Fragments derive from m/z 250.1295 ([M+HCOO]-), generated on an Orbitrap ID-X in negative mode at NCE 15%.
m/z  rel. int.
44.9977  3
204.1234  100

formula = C9H19NO4
fragments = 204.1234 C9H18NO4-
neutral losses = CH2O2 (formic acid from the adduct) to 204.1234
class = Fatty amides
groups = amide, alcohol
smiles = C(=O)(NCCCO)C(O)C(C)(C)CO
